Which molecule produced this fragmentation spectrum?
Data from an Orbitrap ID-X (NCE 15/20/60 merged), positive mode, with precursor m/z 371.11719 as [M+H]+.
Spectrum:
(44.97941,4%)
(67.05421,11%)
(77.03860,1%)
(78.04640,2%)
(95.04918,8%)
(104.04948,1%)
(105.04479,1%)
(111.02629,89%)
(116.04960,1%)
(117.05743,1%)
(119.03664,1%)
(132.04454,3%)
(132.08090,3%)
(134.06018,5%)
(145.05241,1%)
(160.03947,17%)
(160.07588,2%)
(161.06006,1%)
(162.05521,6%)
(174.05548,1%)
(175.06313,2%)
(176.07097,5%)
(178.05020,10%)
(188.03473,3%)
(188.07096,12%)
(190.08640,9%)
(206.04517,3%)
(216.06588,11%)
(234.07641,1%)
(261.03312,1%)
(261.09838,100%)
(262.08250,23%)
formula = C18H18N4O3S
groups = amide; benzene ring; thiophene
smiles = Cc1c(C(=O)NC(C)c2ccsc2)nnn1-c1ccc2c(c1)OCCO2
